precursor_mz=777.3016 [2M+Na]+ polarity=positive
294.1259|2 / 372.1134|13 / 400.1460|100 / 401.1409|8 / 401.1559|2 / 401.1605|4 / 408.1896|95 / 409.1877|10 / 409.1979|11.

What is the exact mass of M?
377.1551
Identify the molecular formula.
C19H21F2N3O3
Name:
2-[(2R,4S)-1-[1-(2,4-difluorophenyl)cyclobutanecarbonyl]-4-methoxypyrrolidin-2-yl]-5-methyl-1,3,4-oxadiazole
Which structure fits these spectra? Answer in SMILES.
COC1CC(c2nnc(C)o2)N(C(=O)C2(c3ccc(F)cc3F)CCC2)C1
Instrument:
Bruker timsTOF Pro 2
Collision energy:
60 eV
Collision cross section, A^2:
271.8
